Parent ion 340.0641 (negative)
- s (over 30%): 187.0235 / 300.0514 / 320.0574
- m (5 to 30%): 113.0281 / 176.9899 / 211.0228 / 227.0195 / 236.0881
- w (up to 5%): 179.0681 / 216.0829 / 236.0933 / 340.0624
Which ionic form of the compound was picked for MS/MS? [M-H]-
Candidate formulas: C7H15ClF3N5O5 (0.0 ppm), C13H15F4NO3S (+1.5 ppm), C9H11F4N7OS (+9.3 ppm); 93 CHNOPSFCl formulas within 10 ppm
Which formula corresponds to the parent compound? C13H15F4NO3S
Main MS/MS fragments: 320.0574 C13H13F3NO3S-; 300.0514 C13H12F2NO3S-; 227.0195 C10H8FO3S-; 187.0235 C8H8FO2S-; 176.9899 C5H4FNO3S-
What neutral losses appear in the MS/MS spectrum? FH (hydrogen fluoride) to 320.0574
rdbe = 5
Anyone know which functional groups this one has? amide, sulfone, benzene ring, trifluoromethyl, aryl fluoride
Which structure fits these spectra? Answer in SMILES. CC(c1ccc(F)cc1)S(=O)(=O)CC(=O)N(C)CC(F)(F)F
MS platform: Bruker timsTOF Pro 2
Energy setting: 20 eV
Collision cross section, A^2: 167.4
